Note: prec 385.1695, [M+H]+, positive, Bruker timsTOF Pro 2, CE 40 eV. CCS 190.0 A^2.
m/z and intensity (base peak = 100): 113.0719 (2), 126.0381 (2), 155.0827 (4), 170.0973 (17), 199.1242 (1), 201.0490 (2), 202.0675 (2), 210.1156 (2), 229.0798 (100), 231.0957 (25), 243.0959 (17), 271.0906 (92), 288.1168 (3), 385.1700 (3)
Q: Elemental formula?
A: C20H24N4O2S
Q: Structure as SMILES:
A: O=C(CSc1nc2c(n1-c1ccccc1)CCCC2)NC1CCCNC1=O
Q: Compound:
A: N-(2-oxopiperidin-3-yl)-2-[(1-phenyl-4,5,6,7-tetrahydro-1H-1,3-benzodiazol-2-yl)sulfanyl]acetamide
